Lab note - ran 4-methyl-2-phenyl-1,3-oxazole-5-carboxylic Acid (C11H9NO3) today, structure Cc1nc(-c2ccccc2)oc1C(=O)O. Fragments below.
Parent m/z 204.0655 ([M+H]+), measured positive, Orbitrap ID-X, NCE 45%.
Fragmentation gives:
major (>30%)	91.054 104.049 160.075 [C10H10NO+] 204.065 [C11H10NO3+]
moderate (5-30%)	105.033 105.070 130.065 [C9H8N+] 132.080 [C9H10N+] 95.049 77.038 [C6H5+]
minor (<5%)	116.049 [C8H6N+] 159.068 [C10H9NO+] 131.073 [C9H9N+] 79.054 [C6H7+] 55.018 117.057 [C8H7N+] 103.054 57.033
